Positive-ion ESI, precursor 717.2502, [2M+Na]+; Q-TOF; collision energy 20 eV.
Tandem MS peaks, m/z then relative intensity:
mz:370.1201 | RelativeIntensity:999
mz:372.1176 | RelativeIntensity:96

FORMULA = C17H21N3O3S
